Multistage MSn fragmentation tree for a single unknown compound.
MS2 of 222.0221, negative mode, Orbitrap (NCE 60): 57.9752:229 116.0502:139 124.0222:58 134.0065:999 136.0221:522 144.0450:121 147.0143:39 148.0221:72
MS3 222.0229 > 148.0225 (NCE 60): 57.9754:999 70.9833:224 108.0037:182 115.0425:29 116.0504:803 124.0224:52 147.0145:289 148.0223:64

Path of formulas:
C10H8NO3S- -(C2H2O3)-> C8H6NS-
1. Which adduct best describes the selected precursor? [M-H]-
2. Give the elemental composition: C10H9NO3S
3. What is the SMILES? O=C(O)CN1C(=O)CSc2ccccc21
